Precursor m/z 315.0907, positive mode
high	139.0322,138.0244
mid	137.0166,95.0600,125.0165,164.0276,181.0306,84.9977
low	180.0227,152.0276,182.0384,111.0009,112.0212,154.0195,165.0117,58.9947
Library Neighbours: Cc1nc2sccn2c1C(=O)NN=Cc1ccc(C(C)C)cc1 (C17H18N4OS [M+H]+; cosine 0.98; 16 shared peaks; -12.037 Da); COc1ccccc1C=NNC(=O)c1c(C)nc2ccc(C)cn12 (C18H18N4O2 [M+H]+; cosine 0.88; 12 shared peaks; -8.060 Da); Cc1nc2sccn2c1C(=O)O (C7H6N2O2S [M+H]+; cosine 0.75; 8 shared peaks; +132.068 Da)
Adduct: [M+H]+
Formula: C15H14N4O2S
Groups: amide; methoxy; benzene ring; imidazole; thiazole
Smiles: COc1cccc(C=NNC(=O)c2c(C)nc3sccn23)c1
Instrument: Orbitrap ID-X
Collision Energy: 60% (normalized)
